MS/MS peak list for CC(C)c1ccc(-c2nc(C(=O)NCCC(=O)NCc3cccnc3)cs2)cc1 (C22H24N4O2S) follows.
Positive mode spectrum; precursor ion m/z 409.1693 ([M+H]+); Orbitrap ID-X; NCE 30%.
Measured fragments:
259.0903 [100] [C14H15N2OS+] 247.0903 [87] [C13H15N2OS+] 301.1012 [67] [C16H17N2O2S+]
248.0743 [42] 109.0760 [24] [C6H9N2+] 163.0867 [17] [C9H11N2O+]
229.0799 [13] [C13H13N2S+] 92.0495 [7] [C6H6N+] 55.0178 [5] [C3H3O+]
409.1696 [3] [C22H25N4O2S+]
